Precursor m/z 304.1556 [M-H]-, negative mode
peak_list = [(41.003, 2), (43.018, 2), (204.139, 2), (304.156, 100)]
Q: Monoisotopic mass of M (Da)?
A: 305.1627
Q: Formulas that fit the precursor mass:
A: C17H23NO4 (+0.6 ppm), C15H25F2NOS (+1.3 ppm), C10H20F5N5 (-3.3 ppm), C18H19N5 (-3.8 ppm), C12H23F4NO3 (+4.8 ppm); 9 CHNOPSFCl formulas within 5 ppm
Q: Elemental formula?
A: C17H23NO4
Q: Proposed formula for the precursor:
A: C17H22NO4-
Q: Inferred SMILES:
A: CCCN(Cc1ccc(C)cc1)C(=O)C1CCC(C(=O)O)O1
Q: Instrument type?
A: Orbitrap ID-X
Q: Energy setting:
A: 20% (normalized)
